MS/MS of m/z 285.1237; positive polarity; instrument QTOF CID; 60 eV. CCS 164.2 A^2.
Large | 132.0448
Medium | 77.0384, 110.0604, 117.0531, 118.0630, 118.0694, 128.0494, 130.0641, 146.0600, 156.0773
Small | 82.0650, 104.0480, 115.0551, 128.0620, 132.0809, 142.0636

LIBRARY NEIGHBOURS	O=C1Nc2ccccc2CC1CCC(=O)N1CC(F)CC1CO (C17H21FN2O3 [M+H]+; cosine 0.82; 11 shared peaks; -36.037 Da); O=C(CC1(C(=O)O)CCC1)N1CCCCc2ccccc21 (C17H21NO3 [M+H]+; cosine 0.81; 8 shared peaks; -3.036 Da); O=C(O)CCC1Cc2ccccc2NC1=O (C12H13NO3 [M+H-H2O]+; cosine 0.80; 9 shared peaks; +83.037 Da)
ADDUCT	[M+H-CH3OH]+
NEUTRAL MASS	316.1423
CANDIDATE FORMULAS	C17H20N2O4 (+1.0 ppm), C17H20F4O (-7.6 ppm), C13H26ClFO5 (-8.4 ppm); 46 CHNOPSFCl formulas within 10 ppm
FORMULA	C17H20N2O4
PRECURSOR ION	C16H17N2O3+
DIAGNOSTIC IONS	77.0384 = phenyl
RDBE	9
GROUPS	ester, amide, lactam, methoxy, benzene ring
SMILES	COC(=O)C1(NC(=O)CCC2Cc3ccccc3NC2=O)CC1
